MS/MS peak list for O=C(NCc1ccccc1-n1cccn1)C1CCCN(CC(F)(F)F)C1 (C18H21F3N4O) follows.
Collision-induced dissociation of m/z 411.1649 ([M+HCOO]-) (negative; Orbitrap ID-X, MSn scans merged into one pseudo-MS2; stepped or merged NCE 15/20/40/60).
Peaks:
high (>30%) | 44.9977,160.0402,323.1395,158.0610,159.0449
mid (5-30%) | 365.1520,254.0931,278.1184
